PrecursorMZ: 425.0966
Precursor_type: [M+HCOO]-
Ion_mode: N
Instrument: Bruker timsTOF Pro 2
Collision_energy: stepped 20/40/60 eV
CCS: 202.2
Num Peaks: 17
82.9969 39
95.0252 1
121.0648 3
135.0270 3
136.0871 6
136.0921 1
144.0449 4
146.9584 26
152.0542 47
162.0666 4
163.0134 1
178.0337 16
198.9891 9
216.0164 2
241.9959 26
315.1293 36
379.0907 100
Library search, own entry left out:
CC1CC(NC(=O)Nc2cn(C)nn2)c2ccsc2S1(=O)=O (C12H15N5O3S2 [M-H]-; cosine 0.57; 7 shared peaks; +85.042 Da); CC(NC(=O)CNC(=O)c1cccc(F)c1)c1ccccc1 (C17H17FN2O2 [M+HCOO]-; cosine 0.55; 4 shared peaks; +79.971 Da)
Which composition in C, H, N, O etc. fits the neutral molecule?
C16H20N4O3S2
Compute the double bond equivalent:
9
What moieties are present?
sulfone, urea, thiophene, pyrazole
Top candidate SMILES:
CC1CC(NC(=O)Nc2cn(C)nc2C2CC2)c2ccsc2S1(=O)=O
